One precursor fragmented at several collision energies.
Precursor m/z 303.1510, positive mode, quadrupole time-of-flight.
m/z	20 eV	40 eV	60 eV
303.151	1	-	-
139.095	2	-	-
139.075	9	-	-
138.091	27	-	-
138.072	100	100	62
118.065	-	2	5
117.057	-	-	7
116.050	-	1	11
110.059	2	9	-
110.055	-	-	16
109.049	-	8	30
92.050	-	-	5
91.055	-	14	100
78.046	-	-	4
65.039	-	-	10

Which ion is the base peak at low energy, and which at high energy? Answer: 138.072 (C8H9FN+) and 91.055 (C7H7+), respectively.
{"adduct": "[M+H]+", "fragments": "138.091 C8H12NO+, 138.072 C8H9FN+, 116.050 C8H6N+, 110.055 C7H7F+, 91.055 C7H7+, 65.039 C5H5+", "formula": "C17H19FN2O2", "smiles": "CCOc1ccccc1NC(=O)CNc1ccc(C)cc1F", "name": "N-(2-ethoxyphenyl)-2-[(2-fluoro-4-methylphenyl)amino]acetamide"}
